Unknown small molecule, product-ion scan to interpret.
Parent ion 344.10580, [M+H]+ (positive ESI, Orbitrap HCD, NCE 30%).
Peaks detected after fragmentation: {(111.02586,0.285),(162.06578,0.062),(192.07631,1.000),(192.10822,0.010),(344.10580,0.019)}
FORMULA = C17H17N3O3S
GROUPS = pyridine, thiophene
SMILES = Cc1ccc(CCc2nc(-c3cc4c([nH]c3=O)CCOC4)no2)s1
